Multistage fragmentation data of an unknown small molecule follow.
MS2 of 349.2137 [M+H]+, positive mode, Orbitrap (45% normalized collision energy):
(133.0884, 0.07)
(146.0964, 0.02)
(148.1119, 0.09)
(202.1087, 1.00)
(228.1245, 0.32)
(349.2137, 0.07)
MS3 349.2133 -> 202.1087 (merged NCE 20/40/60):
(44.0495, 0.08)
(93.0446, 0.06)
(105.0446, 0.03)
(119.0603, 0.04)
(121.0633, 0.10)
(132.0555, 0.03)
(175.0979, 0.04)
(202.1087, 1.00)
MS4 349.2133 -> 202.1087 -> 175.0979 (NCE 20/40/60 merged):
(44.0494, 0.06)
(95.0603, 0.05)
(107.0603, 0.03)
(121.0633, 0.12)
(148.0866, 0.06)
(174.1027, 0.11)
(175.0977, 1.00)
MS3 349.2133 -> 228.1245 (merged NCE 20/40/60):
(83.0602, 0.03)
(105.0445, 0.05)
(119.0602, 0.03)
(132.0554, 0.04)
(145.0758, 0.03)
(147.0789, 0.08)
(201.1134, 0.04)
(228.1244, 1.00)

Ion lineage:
C20H25N6+ -(C10H13N)-> C10H12N5+ -(CHN)-> C9H11N4+
C20H25N6+ -(C8H11N)-> C12H14N5+
formula: C20H24N6
smiles: Cc1cnn(-c2cc(N3CCN(c4cccc(C)c4C)CC3)ncn2)c1
name: 4-[4-(2,3-dimethylphenyl)piperazin-1-yl]-6-(4-methyl-1H-pyrazol-1-yl)pyrimidine
